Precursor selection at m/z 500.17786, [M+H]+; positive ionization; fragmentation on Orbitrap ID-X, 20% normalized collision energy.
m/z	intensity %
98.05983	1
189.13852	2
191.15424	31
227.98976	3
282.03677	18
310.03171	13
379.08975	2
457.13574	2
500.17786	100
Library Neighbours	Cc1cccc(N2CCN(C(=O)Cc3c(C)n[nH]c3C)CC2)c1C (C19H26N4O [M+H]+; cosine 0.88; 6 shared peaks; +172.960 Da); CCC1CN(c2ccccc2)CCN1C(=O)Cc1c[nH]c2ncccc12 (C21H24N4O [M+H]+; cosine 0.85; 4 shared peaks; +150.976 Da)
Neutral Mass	499.1712
Formula	C24H29N5O3S2
Precursor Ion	C24H30N5O3S2+
Fragments	310.03171 C12H12N3O3S2+; 282.03677 C11H12N3O2S2+; 191.15424 C12H19N2+
Smiles	c1(C)cccc(N2CCN(C(=O)C3CCN(S(=O)(=O)c4cccc5nsnc45)CC3)CC2)c1C
Name	4-({4-[4-(2,3-DIMETHYLPHENYL)PIPERAZINE-1-CARBONYL]PIPERIDIN-1-YL}SULFONYL)-2,1,3-BENZOTHIADIAZOLE
